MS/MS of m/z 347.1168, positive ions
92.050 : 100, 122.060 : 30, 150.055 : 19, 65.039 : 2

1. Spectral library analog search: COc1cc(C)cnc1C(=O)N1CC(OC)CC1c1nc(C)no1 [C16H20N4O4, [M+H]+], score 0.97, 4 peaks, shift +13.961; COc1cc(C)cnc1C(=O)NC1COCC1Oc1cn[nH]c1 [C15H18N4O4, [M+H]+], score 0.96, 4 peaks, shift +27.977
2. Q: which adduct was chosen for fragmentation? [M+H]+
3. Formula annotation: C18H19ClN2O3
4. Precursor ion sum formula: C18H20ClN2O3+
5. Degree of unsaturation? 10
6. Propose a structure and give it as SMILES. COc1cc(C)cnc1C(=O)N1CCC(Oc2ccccc2Cl)C1
7. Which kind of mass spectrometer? Bruker timsTOF Pro 2
8. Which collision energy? 40 eV
9. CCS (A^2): 177.3
